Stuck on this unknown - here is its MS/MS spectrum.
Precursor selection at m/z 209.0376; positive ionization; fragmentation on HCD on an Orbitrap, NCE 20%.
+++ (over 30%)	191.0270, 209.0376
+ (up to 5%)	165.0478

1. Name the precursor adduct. [M+H]+
2. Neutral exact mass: 208.0306
3. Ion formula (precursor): C9H9N2O2S+
4. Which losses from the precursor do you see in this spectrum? H2O (water) to 191.0270
5. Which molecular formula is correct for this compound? C9H8N2O2S
6. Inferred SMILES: Cc1nc(-c2c[nH]c(C(=O)O)c2)cs1
